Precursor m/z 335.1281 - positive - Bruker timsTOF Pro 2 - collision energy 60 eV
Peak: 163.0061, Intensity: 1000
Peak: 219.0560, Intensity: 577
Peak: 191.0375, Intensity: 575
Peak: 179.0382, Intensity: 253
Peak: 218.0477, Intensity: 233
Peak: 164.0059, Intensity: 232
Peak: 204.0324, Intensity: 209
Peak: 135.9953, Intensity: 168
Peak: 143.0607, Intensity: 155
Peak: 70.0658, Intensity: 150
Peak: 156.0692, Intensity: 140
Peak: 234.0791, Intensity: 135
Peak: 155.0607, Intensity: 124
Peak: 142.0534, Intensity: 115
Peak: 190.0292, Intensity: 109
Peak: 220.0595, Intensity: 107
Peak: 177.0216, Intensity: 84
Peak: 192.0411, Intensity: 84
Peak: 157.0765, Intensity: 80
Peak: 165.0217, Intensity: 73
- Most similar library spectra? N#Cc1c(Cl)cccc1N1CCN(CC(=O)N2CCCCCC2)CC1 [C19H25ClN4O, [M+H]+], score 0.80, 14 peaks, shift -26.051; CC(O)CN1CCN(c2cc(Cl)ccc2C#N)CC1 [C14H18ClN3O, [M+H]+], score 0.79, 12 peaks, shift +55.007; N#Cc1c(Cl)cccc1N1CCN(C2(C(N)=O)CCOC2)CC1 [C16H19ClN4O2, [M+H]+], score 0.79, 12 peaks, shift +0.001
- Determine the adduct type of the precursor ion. [M+H]+
- Which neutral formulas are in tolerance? C16H19ClN4O2 (+3.5 ppm), C11H20Cl2N8 (+6.1 ppm), C13H20ClF5N2 (-8.1 ppm), C9H15F5N6O2 (+9.5 ppm); 75 CHNOPSFCl formulas within 10 ppm
- what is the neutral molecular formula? C16H19ClN4O2
- Identify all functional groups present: amide, tertiary amine, aniline nitrogen, nitrile, benzene ring, piperazine, aryl chloride
- Propose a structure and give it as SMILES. N#Cc1ccc(N2CCN(C3(C(N)=O)CCOC3)CC2)cc1Cl
- Proposed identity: 3-[4-(3-chloro-4-cyanophenyl)piperazin-1-yl]oxolane-3-carboxamide
